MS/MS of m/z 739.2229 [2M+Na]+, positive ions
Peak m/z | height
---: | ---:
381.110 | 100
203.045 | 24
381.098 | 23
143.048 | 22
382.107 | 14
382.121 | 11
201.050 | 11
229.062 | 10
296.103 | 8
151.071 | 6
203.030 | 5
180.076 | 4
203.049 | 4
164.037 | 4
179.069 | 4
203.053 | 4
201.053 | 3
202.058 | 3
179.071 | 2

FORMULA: C18H18N2O6
PRECURSOR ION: C36H36N4NaO12+
SMILES: CC(NC(=O)c1ccc2c(n1)OCCO2)c1ccc(OCC(=O)O)cc1
NAME: 2-{4-[1-({2H,3H-[1,4]dioxino[2,3-b]pyridin-6-yl}formamido)ethyl]phenoxy}acetic acid
INSTRUMENT: Bruker timsTOF Pro 2
COLLISION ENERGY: 60 eV
CCS: 266.3
